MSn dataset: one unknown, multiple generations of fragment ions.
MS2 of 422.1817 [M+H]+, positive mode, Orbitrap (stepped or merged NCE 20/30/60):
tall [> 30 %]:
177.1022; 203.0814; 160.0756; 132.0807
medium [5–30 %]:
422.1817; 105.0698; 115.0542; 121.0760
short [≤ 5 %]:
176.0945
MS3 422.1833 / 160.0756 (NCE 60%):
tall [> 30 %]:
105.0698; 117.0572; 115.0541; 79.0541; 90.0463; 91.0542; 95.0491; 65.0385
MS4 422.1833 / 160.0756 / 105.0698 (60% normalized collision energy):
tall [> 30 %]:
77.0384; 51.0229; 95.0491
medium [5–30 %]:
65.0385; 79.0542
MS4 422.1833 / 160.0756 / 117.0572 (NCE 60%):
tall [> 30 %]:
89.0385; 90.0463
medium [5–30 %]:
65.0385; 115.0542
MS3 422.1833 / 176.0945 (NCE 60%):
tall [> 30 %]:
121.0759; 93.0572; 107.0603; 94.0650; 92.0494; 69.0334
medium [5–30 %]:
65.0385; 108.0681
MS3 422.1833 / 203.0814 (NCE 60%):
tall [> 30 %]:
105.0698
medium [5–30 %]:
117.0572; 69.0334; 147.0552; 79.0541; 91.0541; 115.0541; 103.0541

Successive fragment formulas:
C22H24N5O4+, minus C12H14N4O3 gives C10H10NO+, minus C2HNO gives C8H9+
C22H24N5O4+, minus C12H14N4O3 gives C10H10NO+, minus C2H3O gives C8H7N+
C22H24N5O4+, minus C12H12N3O3 gives C10H12N2O+
C22H24N5O4+, minus C11H13N3O2 gives C11H11N2O2+
Formula: C22H23N5O4
Smiles: CC1(c2ccc(CNC(=O)Nc3ccc(N4CCCC4=O)cc3)cc2)NC(=O)NC1=O
